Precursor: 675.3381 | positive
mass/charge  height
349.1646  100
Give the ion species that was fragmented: [2M+Na]+
What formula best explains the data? C18H22N4O2
Which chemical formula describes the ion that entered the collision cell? C36H44N8NaO4+
Instrument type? Bruker timsTOF Pro 2
Collision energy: 20 eV
CCS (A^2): 265.6
